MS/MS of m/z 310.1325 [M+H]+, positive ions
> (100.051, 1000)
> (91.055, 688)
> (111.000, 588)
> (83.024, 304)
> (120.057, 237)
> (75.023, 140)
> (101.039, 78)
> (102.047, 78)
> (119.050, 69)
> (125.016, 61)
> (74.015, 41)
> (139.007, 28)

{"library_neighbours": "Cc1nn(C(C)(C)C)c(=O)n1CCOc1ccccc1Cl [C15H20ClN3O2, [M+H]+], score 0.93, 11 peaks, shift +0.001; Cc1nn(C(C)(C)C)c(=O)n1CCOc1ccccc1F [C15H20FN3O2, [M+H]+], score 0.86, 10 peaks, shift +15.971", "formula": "C15H20ClN3O2", "precursor_ion": "C15H21ClN3O2+", "smiles": "Cc1nn(C(C)(C)C)c(=O)n1CCOc1cccc(Cl)c1", "instrument": "Bruker timsTOF Pro 2", "collision_energy": "60 eV", "ccs": "166.4"}
